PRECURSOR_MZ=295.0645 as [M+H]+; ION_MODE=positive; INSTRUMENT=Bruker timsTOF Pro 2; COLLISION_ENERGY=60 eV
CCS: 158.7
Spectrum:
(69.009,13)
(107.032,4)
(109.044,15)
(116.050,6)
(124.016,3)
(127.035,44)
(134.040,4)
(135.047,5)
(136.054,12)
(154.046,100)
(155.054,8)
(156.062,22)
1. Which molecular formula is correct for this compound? C12H8F2N4O3
2. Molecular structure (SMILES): O=C(c1n[nH]cc1[N+](=O)[O-])N1CCc2c(F)cc(F)cc21
